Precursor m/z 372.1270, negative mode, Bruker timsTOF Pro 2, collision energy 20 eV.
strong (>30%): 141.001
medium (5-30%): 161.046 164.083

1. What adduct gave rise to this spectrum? [M-H]-
2. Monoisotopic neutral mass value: 373.1348
3. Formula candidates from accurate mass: C10H21F2N7O4S (-0.3 ppm), C20H23NO4S (-1.3 ppm), C13H20FN7O3S (+2.8 ppm), C15H20F5NO4 (+8.1 ppm); 91 CHNOPSFCl formulas within 10 ppm
4. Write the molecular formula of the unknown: C20H23NO4S
5. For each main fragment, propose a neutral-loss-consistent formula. 141.001 C6H5O2S-
6. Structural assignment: O=C(CCC1CCOC1)Nc1ccccc1CS(=O)(=O)c1ccccc1
